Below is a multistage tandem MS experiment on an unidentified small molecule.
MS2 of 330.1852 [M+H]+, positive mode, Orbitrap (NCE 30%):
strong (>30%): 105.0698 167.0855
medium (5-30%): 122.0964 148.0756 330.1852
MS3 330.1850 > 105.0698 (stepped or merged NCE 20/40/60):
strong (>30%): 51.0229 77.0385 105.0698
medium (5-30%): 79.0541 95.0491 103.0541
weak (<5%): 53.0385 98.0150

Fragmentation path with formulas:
C23H24NO+ -(C15H15NO)-> C8H9+
{"formula": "C23H23NO", "smiles": "O=C(CC(c1ccccc1)c1ccccc1)NCCc1ccccc1"}
